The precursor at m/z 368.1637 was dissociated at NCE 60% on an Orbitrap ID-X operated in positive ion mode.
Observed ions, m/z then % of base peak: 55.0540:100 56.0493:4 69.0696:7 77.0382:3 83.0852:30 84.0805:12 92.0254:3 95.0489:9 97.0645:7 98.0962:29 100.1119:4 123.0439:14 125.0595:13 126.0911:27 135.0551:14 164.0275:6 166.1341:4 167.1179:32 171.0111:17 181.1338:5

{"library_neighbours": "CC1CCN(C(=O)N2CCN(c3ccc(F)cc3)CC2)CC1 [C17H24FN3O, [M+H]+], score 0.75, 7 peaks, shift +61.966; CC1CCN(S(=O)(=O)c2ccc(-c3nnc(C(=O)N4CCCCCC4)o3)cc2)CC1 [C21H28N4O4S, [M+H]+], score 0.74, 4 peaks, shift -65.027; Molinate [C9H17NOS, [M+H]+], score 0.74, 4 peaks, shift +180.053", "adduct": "[M+H]+", "neutral_mass": "367.1566", "candidate_formulas": "C17H25N3O4S (-0.4 ppm), C15H19F2N7O2 (-1.1 ppm), C10H22FN9O3S (+3.8 ppm), C17H28ClF2NOS (+4.4 ppm); 39 CHNOPSFCl formulas within 5 ppm", "formula": "C17H25N3O4S", "fragments": "171.0111 C7H7O3S+; 167.1179 C9H15N2O+; 135.0551 C7H7N2O+; 126.0911 C7H12NO+; 98.0962 C6H12N+; 84.0805 C5H10N+; 83.0852 C6H11+; 55.0540 C4H7+", "diagnostic_ions": "84.0805 = tetrahydropyridinium (piperidine type)", "smiles": "COc1ccc(S(=O)(=O)N2CC(NC(=O)N3CCC(C)CC3)C2)cc1"}
